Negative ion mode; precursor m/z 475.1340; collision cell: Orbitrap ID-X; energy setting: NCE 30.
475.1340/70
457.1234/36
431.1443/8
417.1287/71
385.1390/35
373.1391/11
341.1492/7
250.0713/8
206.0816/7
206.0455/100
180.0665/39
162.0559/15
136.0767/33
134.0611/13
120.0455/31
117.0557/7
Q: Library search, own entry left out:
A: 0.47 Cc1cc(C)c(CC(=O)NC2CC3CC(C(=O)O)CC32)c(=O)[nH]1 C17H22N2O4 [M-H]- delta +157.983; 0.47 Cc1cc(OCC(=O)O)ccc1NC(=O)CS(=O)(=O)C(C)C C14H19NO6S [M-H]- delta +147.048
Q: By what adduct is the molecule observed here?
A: [M-H]-
Q: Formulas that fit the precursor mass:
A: C19H21F5N6OS (-1.0 ppm), C11H28F3N6O7PS (-3.6 ppm), C22H24N2O10 (-3.8 ppm), C20H32ClF3O3S2 (-4.4 ppm); 191 CHNOPSFCl formulas within 5 ppm
Q: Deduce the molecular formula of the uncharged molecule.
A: C22H24N2O10
Q: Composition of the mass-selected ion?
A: C22H23N2O10-
Q: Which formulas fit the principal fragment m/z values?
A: 417.1287 C20H21N2O8-; 206.0455 C10H8NO4-; 180.0665 C9H10NO3-
Q: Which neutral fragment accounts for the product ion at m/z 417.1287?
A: C2H2O2
Q: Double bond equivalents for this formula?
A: 12
Q: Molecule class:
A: Carboxylic acids and derivatives / Tetracarboxylic acids and derivatives
Q: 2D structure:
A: c1ccc(N(CC(=O)O)CC(=O)O)c(OCCOc2ccccc2N(CC(=O)O)CC(=O)O)c1
Q: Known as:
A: BAPTA
